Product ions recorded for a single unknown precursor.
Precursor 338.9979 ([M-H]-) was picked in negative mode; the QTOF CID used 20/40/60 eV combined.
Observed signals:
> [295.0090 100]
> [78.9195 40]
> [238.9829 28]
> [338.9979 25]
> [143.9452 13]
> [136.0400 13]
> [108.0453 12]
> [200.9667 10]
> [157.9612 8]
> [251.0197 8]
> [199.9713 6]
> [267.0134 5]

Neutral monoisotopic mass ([M-H]-): 338.9979 + 1.0073 = 340.0052 Da
Allowing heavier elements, C13H13BrN2O4 fits at -2.0 ppm (RDBE 8).
Working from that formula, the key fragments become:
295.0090 C12H12BrN2O2-, loss of carbon dioxide (CO2)
200.9667 C6H6BrN2O-, loss of C7H6O3
157.9612 C5H5BrN-, loss of C8H7NO4
143.9452 C4H3BrN-, loss of C9H9NO4
136.0400 C7H6NO2-, loss of C6H6BrNO2
108.0453 C6H6NO-, loss of C7H6BrNO3
78.9195 Br-, loss of C13H12N2O4; bromide
Bond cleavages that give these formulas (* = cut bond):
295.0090 *c1cc(CNC(=O)c2cc(Br)cn2C)oc1C
200.9667 *NC(=O)c1cc(Br)cn1C
157.9612 *c1cc(Br)cn1C
143.9452 *c1cc(Br)cn1*
Structure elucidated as Cc1oc(CNC(=O)c2cc(Br)cn2C)cc1C(=O)O; its formula is C13H13BrN2O4.
